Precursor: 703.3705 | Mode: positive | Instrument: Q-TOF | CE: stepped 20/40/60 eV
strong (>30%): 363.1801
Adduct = [2M+Na]+
Formula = C19H24N4O2
Rdbe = 10
